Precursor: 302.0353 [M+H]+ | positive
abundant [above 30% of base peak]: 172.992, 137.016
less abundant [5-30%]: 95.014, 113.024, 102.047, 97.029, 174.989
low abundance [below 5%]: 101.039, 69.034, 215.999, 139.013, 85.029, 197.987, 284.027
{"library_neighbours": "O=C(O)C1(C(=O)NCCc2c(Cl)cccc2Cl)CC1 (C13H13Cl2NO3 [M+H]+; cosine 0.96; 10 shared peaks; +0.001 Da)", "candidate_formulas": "C10H14Cl2FNO4 (-1.2 ppm), C13H13Cl2NO3 (+2.6 ppm), C12H13ClNO4P (+3.2 ppm); 60 CHNOPSFCl formulas within 10 ppm", "formula": "C13H13Cl2NO3", "groups": "carboxylic acid; amide; benzene ring; aryl chloride", "smiles": "O=C(O)C1(C(=O)NCCc2ccc(Cl)cc2Cl)CC1", "instrument": "Bruker timsTOF Pro 2", "collision_energy": "40 eV", "ccs": "164.3"}
